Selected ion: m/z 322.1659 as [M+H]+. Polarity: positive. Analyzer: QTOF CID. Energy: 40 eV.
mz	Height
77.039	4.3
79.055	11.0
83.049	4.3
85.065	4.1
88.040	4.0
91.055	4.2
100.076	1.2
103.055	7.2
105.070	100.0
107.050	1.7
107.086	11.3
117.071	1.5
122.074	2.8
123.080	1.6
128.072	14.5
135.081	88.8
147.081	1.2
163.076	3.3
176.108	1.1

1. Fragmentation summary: 135.081 C9H11O+, 128.072 C6H10NO2+, 105.070 C8H9+
2. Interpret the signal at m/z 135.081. C9H11O+
3. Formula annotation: C17H23NO5
4. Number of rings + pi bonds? 7
5. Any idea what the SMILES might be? Cc1ccc(OCC(=O)N(CC(=O)O)C2CCOCC2)c(C)c1
